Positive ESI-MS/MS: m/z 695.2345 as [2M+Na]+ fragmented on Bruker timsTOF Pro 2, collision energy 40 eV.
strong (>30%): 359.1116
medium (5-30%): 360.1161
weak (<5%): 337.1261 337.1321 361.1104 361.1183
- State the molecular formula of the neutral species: C18H16N4O3
- What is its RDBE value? 13
